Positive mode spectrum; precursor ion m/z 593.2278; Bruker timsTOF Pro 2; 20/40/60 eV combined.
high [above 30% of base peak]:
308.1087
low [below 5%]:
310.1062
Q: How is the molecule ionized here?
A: [2M+Na]+
Q: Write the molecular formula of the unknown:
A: C14H20FNO2S
